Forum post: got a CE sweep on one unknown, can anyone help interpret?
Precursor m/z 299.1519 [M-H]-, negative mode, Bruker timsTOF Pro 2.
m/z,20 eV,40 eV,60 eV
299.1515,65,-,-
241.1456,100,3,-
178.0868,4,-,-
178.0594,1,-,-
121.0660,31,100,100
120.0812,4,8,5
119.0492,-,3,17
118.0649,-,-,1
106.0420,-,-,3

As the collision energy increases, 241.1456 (C14H17N4-) gives way to 121.0660 (C8H9O-) as the dominant ion.
Exercise: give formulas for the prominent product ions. 241.1456 C14H17N4-, 121.0660 C8H9O-, 119.0492 C8H7O-. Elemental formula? C16H20N4O2. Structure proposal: Cc1ccc(OCC(=O)NC2CCc3ncnn3C2)cc1C.
